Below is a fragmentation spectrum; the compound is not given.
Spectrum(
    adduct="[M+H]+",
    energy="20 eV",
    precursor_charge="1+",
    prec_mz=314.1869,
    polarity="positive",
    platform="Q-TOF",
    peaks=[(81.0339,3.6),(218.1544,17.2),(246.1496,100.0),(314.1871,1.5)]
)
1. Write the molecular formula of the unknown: C18H23N3O2
2. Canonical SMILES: CC1(C)CN(C(=O)c2ccc(Cn3cccn3)o2)C2CCCC21
